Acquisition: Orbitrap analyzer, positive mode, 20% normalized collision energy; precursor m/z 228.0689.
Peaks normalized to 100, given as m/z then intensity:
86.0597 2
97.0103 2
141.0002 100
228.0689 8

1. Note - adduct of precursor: [M+H]+
2. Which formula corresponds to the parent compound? C10H13NO3S
3. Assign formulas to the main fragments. 141.0002 C6H5O2S+
4. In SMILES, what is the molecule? O=C(O)c1ccc(CN2CCOCC2)s1
